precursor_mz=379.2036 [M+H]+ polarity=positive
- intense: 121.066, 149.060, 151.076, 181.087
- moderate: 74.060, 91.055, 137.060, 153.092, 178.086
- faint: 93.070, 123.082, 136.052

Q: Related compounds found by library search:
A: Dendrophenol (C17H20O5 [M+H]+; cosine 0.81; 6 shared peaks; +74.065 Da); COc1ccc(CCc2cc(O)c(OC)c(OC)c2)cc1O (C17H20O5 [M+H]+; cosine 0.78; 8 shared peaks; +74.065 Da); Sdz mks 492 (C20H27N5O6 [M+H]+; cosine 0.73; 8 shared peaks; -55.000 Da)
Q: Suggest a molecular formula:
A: C23H26N2O3
Q: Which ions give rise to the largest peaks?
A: 181.087 C10H13O3+; 151.076 C9H11O2+; 149.060 C9H9O2+; 137.060 C8H9O2+; 121.066 C8H9O+
Q: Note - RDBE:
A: 12
Q: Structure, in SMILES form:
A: COCOc1ccc(OC)cc1CN1CC=C(c2c[nH]c3ccccc23)CC1
Q: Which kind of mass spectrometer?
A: Bruker timsTOF Pro 2
Q: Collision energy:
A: 40 eV
Q: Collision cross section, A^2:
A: 193.2
